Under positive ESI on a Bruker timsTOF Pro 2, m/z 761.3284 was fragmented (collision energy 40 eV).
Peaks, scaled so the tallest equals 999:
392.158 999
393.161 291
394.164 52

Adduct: [2M+Na]+
Uncharged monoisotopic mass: 369.1689
What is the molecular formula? C20H23N3O4
